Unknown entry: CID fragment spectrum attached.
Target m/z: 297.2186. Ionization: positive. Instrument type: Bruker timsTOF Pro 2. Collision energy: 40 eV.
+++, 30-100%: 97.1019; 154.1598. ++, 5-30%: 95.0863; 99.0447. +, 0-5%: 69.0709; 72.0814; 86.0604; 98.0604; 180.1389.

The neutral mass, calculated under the [M+H]+ assumption, is 297.2186 - 1.0073 = 296.2113 Da.
The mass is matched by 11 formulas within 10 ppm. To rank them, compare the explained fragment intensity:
C16H28N2O3 +4.5 ppm, 100%
C14H25FN6 -3.9 ppm, 97%
C10H29N6O2P +8.0 ppm, 87%
C11H26F2N6O -7.7 ppm, 85%
In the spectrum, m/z 99.0447 is attributed to C5H7O2+ from C16H28N2O3, which C14H25FN6 cannot reproduce.
The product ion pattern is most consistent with C16H28N2O3 (mass error +4.5 ppm, RDBE 4).
Annotated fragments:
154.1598 C10H20N+, loss of C6H9NO3
99.0447 C5H7O2+, loss of C11H22N2O
98.0604 C5H8NO+, loss of C11H21NO2
97.1019 C7H13+, loss of C9H16N2O3
95.0863 C7H11+, loss of C9H18N2O3
Fragments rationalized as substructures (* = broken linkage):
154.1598 *N(CC1CCCCC1)C1CC1
99.0447 *CC1COCCO1
98.0604 *CN(C(*)=O)C1CC1
97.1019 *CC1CCCCC1
Best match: O=C(NCC1COCCO1)N(CC1CCCCC1)C1CC1 [C16H28N2O3]
